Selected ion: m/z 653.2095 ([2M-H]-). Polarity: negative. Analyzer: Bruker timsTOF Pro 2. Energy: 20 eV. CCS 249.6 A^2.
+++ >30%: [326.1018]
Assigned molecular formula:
C16H16F3NO3
PRECURSOR_FORMULA:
C32H31F6N2O6-
